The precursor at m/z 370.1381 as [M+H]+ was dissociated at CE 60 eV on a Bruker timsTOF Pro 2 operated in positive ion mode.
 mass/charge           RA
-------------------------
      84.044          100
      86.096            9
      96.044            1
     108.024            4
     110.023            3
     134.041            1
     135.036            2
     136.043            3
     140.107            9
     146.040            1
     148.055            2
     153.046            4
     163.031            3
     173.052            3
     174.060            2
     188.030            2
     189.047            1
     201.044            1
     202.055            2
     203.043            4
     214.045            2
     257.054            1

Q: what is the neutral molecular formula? C17H18F3N3O3. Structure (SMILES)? n1c(-c2cc(OC(F)F)ccc2F)noc1C1CC(=O)N(CC(C)C)C1.
